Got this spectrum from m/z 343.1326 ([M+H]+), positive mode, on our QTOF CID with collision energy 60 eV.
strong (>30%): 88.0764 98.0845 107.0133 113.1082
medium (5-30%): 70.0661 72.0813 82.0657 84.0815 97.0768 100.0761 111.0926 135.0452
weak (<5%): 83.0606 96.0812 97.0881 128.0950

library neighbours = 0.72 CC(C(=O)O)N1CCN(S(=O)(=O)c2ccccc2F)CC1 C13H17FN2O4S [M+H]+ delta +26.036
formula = C15H22N2O5S
smiles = CC1CN(CCO)CCN1S(=O)(=O)c1cccc2c1OCCO2
name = 2-[4-(2,3-dihydro-1,4-benzodioxine-5-sulfonyl)-3-methylpiperazin-1-yl]ethan-1-ol
